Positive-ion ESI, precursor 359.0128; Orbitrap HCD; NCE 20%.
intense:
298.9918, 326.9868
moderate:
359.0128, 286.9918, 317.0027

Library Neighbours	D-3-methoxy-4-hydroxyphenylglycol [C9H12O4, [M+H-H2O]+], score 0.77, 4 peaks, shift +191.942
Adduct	[M+H]+
Candidate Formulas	C19H12ClFS2 (+0.6 ppm), C14H9F3N2O2S2 (-0.6 ppm), C10H15ClN2O6S2 (-1.3 ppm), C17H11O5PS (-2.7 ppm); 81 CHNOPSFCl formulas within 5 ppm
Formula	C14H9F3N2O2S2
Rdbe	10
Smiles	COC(=O)c1cc(C(F)(F)F)nc(SCc2cccs2)c1C#N
